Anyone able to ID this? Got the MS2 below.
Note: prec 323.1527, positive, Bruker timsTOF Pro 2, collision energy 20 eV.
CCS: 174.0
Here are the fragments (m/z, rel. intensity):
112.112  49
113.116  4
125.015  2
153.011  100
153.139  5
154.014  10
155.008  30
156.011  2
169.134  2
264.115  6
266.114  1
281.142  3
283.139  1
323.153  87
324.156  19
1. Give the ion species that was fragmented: [M+H]+
2. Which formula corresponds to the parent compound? C17H23ClN2O2
3. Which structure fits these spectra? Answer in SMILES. CC(=O)NC(C)C1CCN(C(=O)c2cccc(Cl)c2C)CC1
